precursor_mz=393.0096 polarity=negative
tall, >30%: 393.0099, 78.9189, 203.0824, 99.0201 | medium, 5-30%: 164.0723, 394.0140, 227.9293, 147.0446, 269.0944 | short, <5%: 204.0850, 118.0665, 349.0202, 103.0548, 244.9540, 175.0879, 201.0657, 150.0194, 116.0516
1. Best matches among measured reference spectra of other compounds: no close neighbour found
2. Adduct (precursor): [M-H]-
3. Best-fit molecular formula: C16H15BrN2O5
4. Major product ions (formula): 203.0824 C11H11N2O2-; 99.0201 C3H3N2O2-; 78.9189 Br-
5. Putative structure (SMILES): O=C(CNC(=O)c1ccc(Br)o1)NC(Cc1ccccc1)C(=O)O
6. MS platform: Bruker timsTOF Pro 2
7. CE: 20/40/60 eV combined
8. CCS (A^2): 184.6
